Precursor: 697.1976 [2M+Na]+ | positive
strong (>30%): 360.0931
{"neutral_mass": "337.1038", "formula": "C16H14F3N3O2", "instrument": "Bruker timsTOF Pro 2", "collision_energy": "20 eV", "ccs": "257.4"}
